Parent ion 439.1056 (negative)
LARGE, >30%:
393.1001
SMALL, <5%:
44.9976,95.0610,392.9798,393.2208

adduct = [M+HCOO]-
formula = C18H17F3N4OS
neutral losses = CH2O2 (formic acid from the adduct) to 393.1001
groups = amide; pyridine; thiophene; pyrazole; trifluoromethyl
smiles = Cc1cc(C)n(C(CNC(=O)c2ccc(C(F)(F)F)nc2)c2ccsc2)n1
instrument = Orbitrap ID-X
collision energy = 15% (normalized)
